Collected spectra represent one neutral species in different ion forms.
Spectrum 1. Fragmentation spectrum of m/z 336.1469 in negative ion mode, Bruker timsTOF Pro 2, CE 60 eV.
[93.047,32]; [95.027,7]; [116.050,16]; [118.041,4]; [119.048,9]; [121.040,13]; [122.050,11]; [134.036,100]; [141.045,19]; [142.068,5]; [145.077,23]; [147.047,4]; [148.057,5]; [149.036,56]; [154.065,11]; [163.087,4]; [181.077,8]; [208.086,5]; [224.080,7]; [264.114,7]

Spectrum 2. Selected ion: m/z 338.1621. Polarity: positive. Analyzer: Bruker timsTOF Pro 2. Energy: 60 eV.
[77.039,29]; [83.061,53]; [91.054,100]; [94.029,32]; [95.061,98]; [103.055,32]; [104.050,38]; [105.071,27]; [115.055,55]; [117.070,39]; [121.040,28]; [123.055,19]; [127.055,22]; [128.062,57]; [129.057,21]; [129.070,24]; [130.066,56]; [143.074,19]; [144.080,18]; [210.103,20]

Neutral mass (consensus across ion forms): 337.1542 from 336.1469 as [M-H]-; 337.1548 from 338.1621 as [M+H]+
Give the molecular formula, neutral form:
C18H19N5O2
Peak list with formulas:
from the [M-H]- precursor, 154.065 C11H8N-, 142.068 C10H8N-, 134.036 C6H4N3O-, 116.050 C8H6N-
Give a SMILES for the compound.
C1(NC(=O)c2nnn3cc(C)[nH]c(=O)c23)(c2ccccc2)CC1(C)C
